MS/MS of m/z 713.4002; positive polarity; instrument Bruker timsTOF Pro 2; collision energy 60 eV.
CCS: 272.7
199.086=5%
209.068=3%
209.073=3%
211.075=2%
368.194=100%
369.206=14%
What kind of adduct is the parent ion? [2M+Na]+. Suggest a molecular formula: C19H27N3O3. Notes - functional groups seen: amide, lactam, tertiary amine, benzene ring, morpholine. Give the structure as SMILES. CC1CN(C(C)C(=O)Nc2ccccc2N2CCCC2=O)CC(C)O1.
